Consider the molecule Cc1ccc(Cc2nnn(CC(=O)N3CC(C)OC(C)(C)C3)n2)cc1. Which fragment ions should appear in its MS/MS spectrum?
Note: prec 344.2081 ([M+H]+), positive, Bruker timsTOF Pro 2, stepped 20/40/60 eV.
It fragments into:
# m/z,RA
344.2094,100
301.1925,18
213.1357,4
187.0875,2
170.1185,14
159.0923,3
156.1027,2
142.1235,41
131.0733,4
130.0658,3
128.1075,8
112.1129,9
105.0706,37
84.0813,3
77.0391,3
